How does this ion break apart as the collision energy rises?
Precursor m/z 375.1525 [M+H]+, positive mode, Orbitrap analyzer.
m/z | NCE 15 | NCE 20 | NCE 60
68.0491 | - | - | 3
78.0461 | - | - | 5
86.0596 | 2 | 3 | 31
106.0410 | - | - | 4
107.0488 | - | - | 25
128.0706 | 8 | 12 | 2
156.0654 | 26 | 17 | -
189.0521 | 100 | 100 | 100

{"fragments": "189.0521 C9H8F3O+; 156.0654 C7H10NO3+; 128.0706 C6H10NO2+; 107.0488 C7H7O+; 86.0596 C4H8NO+", "formula": "C17H21F3N2O4", "smiles": "CC(=O)N1CC(O)CC1C(=O)N(C)Cc1ccc(OCC(F)(F)F)cc1"}
